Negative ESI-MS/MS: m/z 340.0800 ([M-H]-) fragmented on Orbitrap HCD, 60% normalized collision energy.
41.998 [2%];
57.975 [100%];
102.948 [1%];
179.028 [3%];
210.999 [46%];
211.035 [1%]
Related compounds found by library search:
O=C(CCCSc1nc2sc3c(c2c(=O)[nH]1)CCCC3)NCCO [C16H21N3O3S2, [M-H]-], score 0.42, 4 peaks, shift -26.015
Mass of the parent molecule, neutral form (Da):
341.0868
Formula:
C14H19N3O3S2
Predicted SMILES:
Cc1sc2nc(SCCCC(=O)NCCO)[nH]c(=O)c2c1C
